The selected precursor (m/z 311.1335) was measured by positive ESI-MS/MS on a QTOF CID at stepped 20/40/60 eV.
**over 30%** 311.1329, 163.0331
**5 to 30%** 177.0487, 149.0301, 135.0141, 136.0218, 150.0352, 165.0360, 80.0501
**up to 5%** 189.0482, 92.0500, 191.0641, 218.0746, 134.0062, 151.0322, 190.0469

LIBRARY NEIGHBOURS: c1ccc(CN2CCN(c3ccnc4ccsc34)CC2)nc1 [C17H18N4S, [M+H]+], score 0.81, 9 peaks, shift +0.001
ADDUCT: [M+H]+
FORMULA: C17H18N4S
FRAGMENTS: 191.0641 C10H11N2S+, 189.0482 C10H9N2S+, 177.0487 C9H9N2S+, 163.0331 C8H7N2S+, 136.0218 C7H6NS+, 135.0141 C7H5NS+, 92.0500 C6H6N+, 80.0501 C5H6N+
GROUPS: tertiary amine; pyridine; piperazine; thiophene
SMILES: c1cc(CN2CCN(c3ccnc4ccsc34)CC2)ccn1
